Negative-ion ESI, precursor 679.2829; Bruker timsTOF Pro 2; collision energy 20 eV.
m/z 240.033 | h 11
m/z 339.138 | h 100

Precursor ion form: [2M-H]-
Give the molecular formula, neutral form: C16H24N2O4S
Structure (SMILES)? CC1CCCCN1S(=O)(=O)NCC(Cc1ccccc1)C(=O)O
Molecule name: 2-benzyl-3-{[(2-methylpiperidin-1-yl)sulfonyl]amino}propanoic acid
